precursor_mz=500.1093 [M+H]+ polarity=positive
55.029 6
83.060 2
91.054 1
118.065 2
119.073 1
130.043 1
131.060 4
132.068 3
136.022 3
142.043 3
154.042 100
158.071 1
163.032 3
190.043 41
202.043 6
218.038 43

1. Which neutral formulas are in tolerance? C22H22ClN7OS2 (+0.9 ppm), C19H29Cl2FN3O3PS (-1.6 ppm), C22H16F3N7O2S (-3.6 ppm), C19H25F3NO7PS (-4.2 ppm); 225 CHNOPSFCl formulas within 5 ppm
2. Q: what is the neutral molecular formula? C22H22ClN7OS2
3. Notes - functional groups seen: amide; aniline nitrogen; thioether; benzene ring; aryl chloride
4. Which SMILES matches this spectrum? C(C)c1nnc(NC(=O)CSc2nnc(CNc3ccc(C)c(Cl)c3)n2-c2ccccc2)s1
5. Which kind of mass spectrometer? Orbitrap ID-X
6. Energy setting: NCE 60%
